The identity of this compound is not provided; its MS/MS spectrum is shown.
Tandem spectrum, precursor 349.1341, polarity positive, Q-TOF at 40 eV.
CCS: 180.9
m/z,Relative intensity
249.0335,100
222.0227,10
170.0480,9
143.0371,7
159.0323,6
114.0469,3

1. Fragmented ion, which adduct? [M+H]+
2. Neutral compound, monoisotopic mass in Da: 348.1256
3. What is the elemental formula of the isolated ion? C16H21N4O3S+
4. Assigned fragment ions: 249.0335 C11H9N2O3S+; 170.0480 C10H6N2O+
5. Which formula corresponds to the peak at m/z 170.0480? C10H6N2O+
6. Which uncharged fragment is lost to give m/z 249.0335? C5H12N2
7. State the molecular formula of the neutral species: C16H20N4O3S
8. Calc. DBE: 9
9. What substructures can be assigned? amide, secondary amine, benzene ring, piperazine, pyrazole
10. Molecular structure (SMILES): CC1CN(C(=O)c2cnn(-c3ccccc3S(C)(=O)=O)c2)CCN1
